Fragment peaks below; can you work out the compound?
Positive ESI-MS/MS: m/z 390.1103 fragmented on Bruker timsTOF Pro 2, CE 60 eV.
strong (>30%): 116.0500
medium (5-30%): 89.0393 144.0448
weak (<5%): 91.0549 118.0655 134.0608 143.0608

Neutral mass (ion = [M+H]+): 390.1103 - 1.0073 = 389.1030 Da.
10 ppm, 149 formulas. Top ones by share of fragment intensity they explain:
C16H16ClF4N5 0.0 ppm, 100%
C22H11N7O +1.3 ppm, 100%
C16H18F3N3O3S +2.4 ppm, 100%
Fragment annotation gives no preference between C16H18F3N3O3S and C22H11N7O; C16H18F3N3O3S is the formula (+2.4 ppm, RDBE 8).
Peak-by-peak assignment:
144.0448 C9H6NO+, loss of C7H13F3N2O2S
118.0655 C8H8N+, loss of C8H11F3N2O3S
116.0500 C8H6N+, loss of C8H13F3N2O3S
Proposed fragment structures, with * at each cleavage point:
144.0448 *C(=O)c1cccc2cc[nH]c12
118.0655 *c1cccc2cc[nH]c12
116.0500 *c1cccc2cc[nH]c12
ID: O=C(NCC1CCN(S(=O)(=O)C(F)(F)F)CC1)c1cccc2cc[nH]c12  FORMULA: C16H18F3N3O3S
A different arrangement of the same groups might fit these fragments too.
